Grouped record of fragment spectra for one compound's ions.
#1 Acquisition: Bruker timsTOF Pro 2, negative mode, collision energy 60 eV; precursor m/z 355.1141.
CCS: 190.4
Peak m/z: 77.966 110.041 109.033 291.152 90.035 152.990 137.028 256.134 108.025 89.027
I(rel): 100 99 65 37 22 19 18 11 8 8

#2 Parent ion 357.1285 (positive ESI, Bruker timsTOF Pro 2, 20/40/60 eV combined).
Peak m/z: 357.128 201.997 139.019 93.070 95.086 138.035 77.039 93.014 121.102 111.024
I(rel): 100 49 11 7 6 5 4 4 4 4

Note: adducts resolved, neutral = 356.1214 from 355.1141 as [M-H]-, 356.1212 from 357.1285 as [M+H]+.
Question: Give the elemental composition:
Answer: C16H21FN2O4S
Question: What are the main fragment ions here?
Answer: from the [M-H]- precursor, 256.134 C16H18NO2-, 152.990 C6H3NO2S-, 110.041 C6H5FN-, 90.035 C6H4N-, 77.966 NO2S-
Question: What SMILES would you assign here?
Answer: CC1N(C(=O)c2ccc(S(N)(=O)=O)c(F)c2)CCC12CCOCC2
Question: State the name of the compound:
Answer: 2-fluoro-4-{1-methyl-8-oxa-2-azaspiro[4.5]decane-2-carbonyl}benzene-1-sulfonamide
